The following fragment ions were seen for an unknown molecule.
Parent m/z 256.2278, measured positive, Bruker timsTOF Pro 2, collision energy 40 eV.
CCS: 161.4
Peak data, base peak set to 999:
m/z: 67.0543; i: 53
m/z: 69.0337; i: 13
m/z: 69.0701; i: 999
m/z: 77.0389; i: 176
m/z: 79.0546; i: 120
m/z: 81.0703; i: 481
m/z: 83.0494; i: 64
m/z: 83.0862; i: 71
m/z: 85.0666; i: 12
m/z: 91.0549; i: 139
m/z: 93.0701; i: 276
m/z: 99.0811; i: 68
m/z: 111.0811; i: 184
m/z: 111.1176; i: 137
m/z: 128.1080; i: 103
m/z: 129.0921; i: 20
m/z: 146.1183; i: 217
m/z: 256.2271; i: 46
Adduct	[M+H]+
Formula	C15H29NO2
Smiles	CC1CCCC(NCC2(CCO)CCOC2)C1C
